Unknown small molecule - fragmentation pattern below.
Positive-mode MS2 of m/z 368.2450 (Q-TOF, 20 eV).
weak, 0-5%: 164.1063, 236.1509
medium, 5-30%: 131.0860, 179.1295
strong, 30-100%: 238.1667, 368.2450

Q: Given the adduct [M+H]+, what is the neutral mass? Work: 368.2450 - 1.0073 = 367.2377 Da.
Against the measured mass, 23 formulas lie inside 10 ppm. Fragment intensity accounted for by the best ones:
C21H29N5O +1.4 ppm, 100%
C18H30FN5O2 -1.7 ppm, 100%
C18H33N5OS -7.8 ppm, 100%
Tie-break: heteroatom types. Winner C21H29N5O (+1.4 ppm, RDBE 10); runner-up C18H30FN5O2 needs more element kinds.
The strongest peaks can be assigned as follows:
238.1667 C11H20N5O+, loss of C10H10
236.1509 C11H18N5O+, loss of C10H12
179.1295 C9H15N4+, loss of C12H15NO
131.0860 C10H11+, loss of C11H19N5O
Bond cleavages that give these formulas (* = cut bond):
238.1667 *N(C)C(=O)CN1CCN(c2cc(C)[nH]n2)CC1
236.1509 *N(C)C(=O)CN1CCN(c2cc(C)[nH]n2)CC1
179.1295 *CN1CCN(c2cc(C)[nH]n2)CC1
131.0860 *C1CCCc2ccccc21
So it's Cc1cc(N2CCN(CC(=O)N(C)C3CCCc4ccccc43)CC2)n[nH]1, which fits C21H29N5O.
Exact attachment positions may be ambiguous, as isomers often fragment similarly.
